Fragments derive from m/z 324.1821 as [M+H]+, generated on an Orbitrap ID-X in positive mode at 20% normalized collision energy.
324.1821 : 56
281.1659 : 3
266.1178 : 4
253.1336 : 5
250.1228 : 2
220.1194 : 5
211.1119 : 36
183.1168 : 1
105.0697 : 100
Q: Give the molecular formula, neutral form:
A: C18H21N5O
Q: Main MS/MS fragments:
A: 220.1194 C10H14N5O+, 211.1119 C15H15O+, 105.0697 C8H9+
Q: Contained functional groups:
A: benzene ring
Q: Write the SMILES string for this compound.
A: CCn1nnnc1NCc1cccc(OCc2ccc(C)cc2)c1
